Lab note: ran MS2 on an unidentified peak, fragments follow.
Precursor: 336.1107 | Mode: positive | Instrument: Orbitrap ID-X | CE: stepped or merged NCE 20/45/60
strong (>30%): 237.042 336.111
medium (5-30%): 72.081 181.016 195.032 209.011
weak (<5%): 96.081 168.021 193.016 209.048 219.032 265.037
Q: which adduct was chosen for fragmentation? [M+H]+. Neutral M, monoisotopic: 335.1037. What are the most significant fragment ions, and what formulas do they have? 265.037 C12H10ClN2O3+, 237.042 C11H10ClN2O2+, 209.048 C10H10ClN2O+, 209.011 C9H6ClN2O2+, 195.032 C9H8ClN2O+, 193.016 C9H6ClN2O+, 181.016 C8H6ClN2O+, 72.081 C4H10N+. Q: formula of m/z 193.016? C9H6ClN2O+. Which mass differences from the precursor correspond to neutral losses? C4H9N (pyrrolidine) to 265.037. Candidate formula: C16H18ClN3O3. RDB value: 9. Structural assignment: O=C(C1CN(c2nc3cc(Cl)ccc3o2)CCO1)N1CCCC1.
